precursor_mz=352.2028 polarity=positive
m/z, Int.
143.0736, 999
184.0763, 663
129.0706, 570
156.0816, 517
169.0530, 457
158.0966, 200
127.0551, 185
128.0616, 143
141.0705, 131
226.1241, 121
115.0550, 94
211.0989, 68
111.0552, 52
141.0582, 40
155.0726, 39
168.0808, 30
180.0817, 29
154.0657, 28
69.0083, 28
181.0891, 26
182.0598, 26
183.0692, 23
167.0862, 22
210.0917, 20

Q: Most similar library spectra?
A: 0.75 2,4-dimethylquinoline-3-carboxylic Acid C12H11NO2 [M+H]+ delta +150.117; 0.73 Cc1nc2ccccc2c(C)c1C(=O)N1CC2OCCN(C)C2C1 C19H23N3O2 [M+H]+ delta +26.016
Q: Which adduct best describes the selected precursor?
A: [M+H]+
Q: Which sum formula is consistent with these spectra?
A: C21H25N3O2
Q: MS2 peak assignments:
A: 184.0763 C12H10NO+; 143.0736 C10H9N+; 129.0706 C10H9+
Q: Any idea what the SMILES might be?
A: CN(C(=O)CCCc1nc(C(C)(C)C)no1)c1cccc2ccccc12
Q: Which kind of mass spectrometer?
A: Bruker timsTOF Pro 2
Q: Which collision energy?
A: 60 eV
Q: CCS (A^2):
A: 189.1
